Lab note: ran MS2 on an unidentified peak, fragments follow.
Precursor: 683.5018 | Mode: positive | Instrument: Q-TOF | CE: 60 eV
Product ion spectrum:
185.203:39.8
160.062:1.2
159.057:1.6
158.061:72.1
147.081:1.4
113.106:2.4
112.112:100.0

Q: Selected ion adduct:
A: [2M+H]+
Q: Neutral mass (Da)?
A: 341.2467
Q: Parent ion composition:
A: C42H63N6O2+
Q: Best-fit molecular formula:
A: C21H31N3O
Q: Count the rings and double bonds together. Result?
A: 8
Q: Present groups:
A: tertiary amine, benzene ring, pyridine, piperidine
Q: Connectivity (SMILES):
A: c12ccccc1c(=O)[nH]cc2CN(CC(C)C)CC1CCN(C)CC1
